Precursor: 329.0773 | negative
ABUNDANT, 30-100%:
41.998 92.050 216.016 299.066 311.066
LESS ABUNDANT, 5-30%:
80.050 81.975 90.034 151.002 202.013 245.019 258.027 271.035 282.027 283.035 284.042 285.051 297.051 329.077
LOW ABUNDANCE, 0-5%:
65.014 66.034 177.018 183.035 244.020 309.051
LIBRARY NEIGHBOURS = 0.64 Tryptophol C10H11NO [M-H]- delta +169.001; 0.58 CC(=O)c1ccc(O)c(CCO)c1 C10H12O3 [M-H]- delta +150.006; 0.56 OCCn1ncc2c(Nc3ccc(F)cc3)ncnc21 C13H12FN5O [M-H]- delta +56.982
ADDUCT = [M-H]-
CANDIDATE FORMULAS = C12H18F4N2S2 (-0.5 ppm), C17H15FN2O2S (+2.3 ppm), C8H16ClFN6O5 (-2.7 ppm); 39 CHNOPSFCl formulas within 5 ppm
FORMULA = C17H15FN2O2S
FRAGMENTS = 311.066 C17H12FN2OS-; 299.066 C16H12FN2OS-; 285.051 C15H10FN2OS-; 284.042 C15H9FN2OS-; 283.035 C15H8FN2OS-; 282.027 C15H7FN2OS-; 271.035 C14H8FN2OS-; 216.016 C11H5FN2S-
NEUTRAL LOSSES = H2O (water) to 311.066; CH2O (formaldehyde) to 299.066
SMILES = O=c1[nH]c(C2CCOCC2)nc2cc(-c3ccc(F)cc3)sc12
INSTRUMENT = Orbitrap ID-X
COLLISION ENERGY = NCE 60
